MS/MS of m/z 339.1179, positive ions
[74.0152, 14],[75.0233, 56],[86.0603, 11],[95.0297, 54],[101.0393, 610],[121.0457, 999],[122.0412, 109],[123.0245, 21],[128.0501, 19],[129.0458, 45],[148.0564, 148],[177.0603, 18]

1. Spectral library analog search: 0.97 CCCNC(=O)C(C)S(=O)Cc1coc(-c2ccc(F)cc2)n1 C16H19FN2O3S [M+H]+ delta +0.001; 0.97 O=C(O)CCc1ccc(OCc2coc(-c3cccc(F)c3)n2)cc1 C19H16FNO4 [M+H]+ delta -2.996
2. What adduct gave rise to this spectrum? [M+H]+
3. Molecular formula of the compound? C16H19FN2O3S
4. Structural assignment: CCCNC(=O)C(C)S(=O)Cc1coc(-c2cccc(F)c2)n1
5. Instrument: Bruker timsTOF Pro 2
6. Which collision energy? 60 eV
7. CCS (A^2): 177.0
